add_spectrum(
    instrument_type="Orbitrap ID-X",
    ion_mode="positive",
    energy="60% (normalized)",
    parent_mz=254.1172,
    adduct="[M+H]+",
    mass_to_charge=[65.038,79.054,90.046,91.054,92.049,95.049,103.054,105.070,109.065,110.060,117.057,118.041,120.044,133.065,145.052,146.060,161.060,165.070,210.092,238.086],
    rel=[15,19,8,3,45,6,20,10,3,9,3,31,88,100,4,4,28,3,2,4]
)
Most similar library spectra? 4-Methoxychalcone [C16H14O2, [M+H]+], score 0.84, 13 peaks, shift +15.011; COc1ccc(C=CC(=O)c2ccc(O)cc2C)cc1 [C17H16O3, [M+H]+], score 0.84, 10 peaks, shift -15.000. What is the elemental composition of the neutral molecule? C16H15NO2. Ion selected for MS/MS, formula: C16H16NO2+. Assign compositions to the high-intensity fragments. 161.060 C10H9O2+, 133.065 C9H9O+, 120.044 C7H6NO+, 118.041 C8H6O+, 92.049 C6H6N+. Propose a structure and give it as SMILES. COc1ccc(C=CC(=O)c2ccc(N)cc2)cc1.
